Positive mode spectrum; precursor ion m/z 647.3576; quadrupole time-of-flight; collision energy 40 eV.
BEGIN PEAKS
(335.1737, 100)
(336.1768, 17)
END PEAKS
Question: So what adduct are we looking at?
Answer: [2M+Na]+
Question: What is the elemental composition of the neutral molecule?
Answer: C19H24N2O2
Question: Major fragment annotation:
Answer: 335.1737 C19H24N2NaO2+
Question: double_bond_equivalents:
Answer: 9
